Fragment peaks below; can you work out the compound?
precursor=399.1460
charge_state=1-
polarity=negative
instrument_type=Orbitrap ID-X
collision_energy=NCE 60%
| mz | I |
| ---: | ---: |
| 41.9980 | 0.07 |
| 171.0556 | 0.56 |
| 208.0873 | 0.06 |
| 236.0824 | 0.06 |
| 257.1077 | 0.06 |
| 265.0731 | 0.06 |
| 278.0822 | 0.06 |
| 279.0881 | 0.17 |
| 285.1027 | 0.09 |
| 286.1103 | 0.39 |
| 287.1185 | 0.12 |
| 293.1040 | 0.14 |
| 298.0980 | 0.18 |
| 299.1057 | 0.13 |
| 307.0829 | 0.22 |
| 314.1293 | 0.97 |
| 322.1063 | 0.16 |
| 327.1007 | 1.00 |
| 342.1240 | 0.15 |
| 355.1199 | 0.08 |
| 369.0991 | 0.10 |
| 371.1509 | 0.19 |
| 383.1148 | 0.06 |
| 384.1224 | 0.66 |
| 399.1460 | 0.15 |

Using [M-H]-, the arithmetic 399.1460 + 1.0073 gives 400.1533 Da for M.
Candidate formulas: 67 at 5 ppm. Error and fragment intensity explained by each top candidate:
C13H18F2N10O3 +0.3 ppm, 100%
C23H20N4O3 -0.7 ppm, 100%
C18H21ClN8O +1.5 ppm, 99%
C12H25FN6O6S -1.9 ppm, 100%
Equal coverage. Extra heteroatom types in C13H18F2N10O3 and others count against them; C23H20N4O3 stands (-0.7 ppm, RDBE 16).
Annotated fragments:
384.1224 C22H16N4O3-, loss of a methyl radical (CH3)
371.1509 C22H19N4O2-, loss of carbon monoxide (CO)
342.1240 C21H16N3O2-, loss of C2H3NO
322.1063 C17H14N4O3-, loss of C6H5
314.1293 C20H16N3O-, loss of C3H3NO2
307.0829 C16H11N4O3-, loss of C7H8
298.0980 C19H12N3O-, loss of C4H7NO2
293.1040 C16H13N4O2-, loss of C7H6O
279.0881 C15H11N4O2-, loss of C8H8O
Best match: CN1C(=O)C(c2c(-c3ccccc3)[nH]c3c2c(=O)n(C)c(=O)n3C)c2ccccc21 [C23H20N4O3]
